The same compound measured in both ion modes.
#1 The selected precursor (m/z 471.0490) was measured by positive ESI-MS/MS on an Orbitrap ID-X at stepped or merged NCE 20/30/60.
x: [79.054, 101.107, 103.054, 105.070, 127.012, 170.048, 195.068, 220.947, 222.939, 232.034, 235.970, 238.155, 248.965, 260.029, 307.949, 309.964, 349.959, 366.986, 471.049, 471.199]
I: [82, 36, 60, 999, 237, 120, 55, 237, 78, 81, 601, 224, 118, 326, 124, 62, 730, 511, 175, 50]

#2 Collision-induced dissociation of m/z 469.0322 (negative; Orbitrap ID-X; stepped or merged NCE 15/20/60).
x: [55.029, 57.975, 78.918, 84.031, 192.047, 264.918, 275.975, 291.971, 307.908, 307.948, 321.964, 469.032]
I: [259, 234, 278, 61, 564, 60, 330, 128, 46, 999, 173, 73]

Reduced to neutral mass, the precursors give 470.0417 from 471.0490 as [M+H]+, 470.0395 from 469.0322 as [M-H]-.
Chemical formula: C21H19BrN4O2S. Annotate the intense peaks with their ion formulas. from the [M+H]+ precursor, 366.986 C13H12BrN4O2S+; 349.959 C13H9BrN3O2S+; 307.949 C11H7BrN3OS+; 105.070 C8H9+; 79.054 C6H7+. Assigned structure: o1c(-c2nnc(SCC(=O)NC(C)c3ccccc3)n2C)cc2cc(Br)ccc12.
